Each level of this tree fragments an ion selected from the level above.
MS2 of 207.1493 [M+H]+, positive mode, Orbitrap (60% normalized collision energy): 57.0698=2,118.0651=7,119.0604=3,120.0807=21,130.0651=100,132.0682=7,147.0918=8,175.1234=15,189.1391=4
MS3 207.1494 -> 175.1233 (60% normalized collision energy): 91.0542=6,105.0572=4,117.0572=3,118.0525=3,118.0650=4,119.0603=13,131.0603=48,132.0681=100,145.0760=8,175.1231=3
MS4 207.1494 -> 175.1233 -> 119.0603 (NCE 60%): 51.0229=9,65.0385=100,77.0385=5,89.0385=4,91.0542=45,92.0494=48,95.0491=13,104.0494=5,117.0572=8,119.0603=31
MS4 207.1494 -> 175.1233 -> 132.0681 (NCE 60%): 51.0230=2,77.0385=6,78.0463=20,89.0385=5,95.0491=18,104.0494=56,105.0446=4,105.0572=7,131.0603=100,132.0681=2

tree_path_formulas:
C12H19N2O+ -(CH4O)-> C11H15N2+ -(C4H8)-> C7H7N2+
C12H19N2O+ -(CH4O)-> C11H15N2+ -(C3H7)-> C8H8N2+
formula	C12H18N2O
smiles	CCCCc1ccc(N=CNO)c(C)c1
